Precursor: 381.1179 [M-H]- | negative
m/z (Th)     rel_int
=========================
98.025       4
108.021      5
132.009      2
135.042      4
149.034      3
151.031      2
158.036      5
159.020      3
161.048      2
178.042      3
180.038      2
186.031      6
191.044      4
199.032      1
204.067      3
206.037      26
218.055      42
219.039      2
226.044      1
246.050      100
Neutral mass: 382.1253. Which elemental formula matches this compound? C17H17F3N4O3. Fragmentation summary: 246.050 C9H7F3N3O2-; 218.055 C8H7F3N3O-; 206.037 C9H5FN3O2-. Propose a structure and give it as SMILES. COc1ccccc1N1CC(C(=O)Nc2cnn(CC(F)(F)F)c2)CC1=O. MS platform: Bruker timsTOF Pro 2. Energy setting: 40 eV. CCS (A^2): 191.1.
